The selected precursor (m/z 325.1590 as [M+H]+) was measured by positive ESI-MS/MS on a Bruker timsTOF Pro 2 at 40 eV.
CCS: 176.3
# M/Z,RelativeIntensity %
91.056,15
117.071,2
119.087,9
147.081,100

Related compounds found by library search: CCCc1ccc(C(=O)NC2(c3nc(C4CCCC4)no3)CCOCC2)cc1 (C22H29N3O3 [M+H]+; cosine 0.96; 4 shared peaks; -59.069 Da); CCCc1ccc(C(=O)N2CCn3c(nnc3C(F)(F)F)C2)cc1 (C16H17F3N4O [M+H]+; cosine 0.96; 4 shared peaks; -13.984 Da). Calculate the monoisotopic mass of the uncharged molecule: 324.1508. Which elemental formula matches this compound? C16H24N2O3S. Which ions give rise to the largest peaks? 147.081 C10H11O+, 119.087 C9H11+, 91.056 C7H7+. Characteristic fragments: 91.056 = benzyl/tropylium. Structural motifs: amide; sulfonamide; benzene ring; piperidine. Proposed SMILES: CCCc1ccc(C(=O)N2CCCC(S(=O)(=O)NC)C2)cc1.
